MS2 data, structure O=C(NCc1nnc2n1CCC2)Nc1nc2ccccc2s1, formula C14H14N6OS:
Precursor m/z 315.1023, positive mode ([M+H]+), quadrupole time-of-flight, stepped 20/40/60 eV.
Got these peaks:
* 110.072 = 4
* 122.072 = 42
* 139.099 = 10
* 150.001 = 2
* 151.033 = 10
* 165.078 = 100
* 177.012 = 5
CCS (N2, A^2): 176.9
